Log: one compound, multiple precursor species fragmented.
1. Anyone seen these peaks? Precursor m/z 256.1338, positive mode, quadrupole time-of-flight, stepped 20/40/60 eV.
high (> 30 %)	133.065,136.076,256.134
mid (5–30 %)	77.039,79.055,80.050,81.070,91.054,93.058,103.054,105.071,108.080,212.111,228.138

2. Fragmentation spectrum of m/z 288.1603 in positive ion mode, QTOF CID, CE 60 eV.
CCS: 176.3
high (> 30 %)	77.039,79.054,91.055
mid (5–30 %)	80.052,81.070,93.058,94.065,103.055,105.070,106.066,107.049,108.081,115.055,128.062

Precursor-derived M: 287.1527 from 256.1338 as [M+H-CH3OH]+; 287.1530 from 288.1603 as [M+H]+.
Anyone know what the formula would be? C17H21NO3
Interpreted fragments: from the [M+H]+ precursor, 103.055 C8H7+; 93.058 C6H7N+; 91.055 C7H7+; 79.054 C6H7+; 77.039 C6H5+
SMILES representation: COCCc1ccc(OCc2noc3c2CCCC3)cc1
